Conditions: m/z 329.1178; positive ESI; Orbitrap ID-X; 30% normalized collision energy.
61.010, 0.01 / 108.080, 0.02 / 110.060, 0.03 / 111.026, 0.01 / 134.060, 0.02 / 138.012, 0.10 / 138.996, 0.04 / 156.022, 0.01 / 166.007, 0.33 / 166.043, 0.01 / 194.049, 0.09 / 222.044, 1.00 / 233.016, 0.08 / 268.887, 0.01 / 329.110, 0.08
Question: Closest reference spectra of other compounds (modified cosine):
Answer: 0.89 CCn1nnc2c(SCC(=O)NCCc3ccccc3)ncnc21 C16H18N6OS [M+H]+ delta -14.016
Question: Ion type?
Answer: [M+H]+
Question: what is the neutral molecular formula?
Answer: C15H16N6OS
Question: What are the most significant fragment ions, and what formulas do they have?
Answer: 222.044 C8H8N5OS+; 194.049 C7H8N5S+
Question: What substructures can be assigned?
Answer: amide; thioether; benzene ring; pyrimidine
Question: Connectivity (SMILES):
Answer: CCn1nnc2c(SCC(=O)N(C)c3ccccc3)ncnc21
